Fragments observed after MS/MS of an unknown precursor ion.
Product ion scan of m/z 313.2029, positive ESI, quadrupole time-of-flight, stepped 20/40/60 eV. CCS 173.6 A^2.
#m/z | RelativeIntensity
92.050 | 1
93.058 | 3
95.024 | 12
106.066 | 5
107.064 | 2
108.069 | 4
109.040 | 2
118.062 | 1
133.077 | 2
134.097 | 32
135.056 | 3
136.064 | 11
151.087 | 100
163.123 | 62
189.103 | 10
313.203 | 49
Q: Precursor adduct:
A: [M+H]+
Q: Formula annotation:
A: C18H24N4O
Q: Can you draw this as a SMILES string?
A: CC(C)(C)c1n[nH]cc1C(=O)N1CCCC(c2ccccn2)C1
